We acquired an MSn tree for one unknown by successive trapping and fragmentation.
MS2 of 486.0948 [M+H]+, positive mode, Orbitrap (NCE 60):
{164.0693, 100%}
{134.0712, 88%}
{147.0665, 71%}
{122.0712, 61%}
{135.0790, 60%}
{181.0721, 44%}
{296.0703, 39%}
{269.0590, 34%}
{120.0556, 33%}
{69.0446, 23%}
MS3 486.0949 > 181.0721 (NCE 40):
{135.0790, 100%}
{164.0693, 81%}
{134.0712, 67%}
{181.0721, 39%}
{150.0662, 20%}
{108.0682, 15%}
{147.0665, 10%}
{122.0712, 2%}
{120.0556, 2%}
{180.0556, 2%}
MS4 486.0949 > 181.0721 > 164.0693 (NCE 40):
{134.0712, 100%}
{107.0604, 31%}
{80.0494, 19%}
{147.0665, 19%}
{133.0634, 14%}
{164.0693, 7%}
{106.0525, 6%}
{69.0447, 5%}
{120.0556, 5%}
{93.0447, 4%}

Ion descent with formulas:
C20H18Cl2N9O2+ -(C13H9Cl2N5)-> C7H9N4O2+ -(HO)-> C7H8N4O+
Elemental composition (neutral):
C20H17Cl2N9O2
In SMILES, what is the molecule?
Nc1nc(NCCNc2ncc(-n3ccnc3)c(-c3ccc(Cl)cc3Cl)n2)ccc1[N+](=O)[O-]
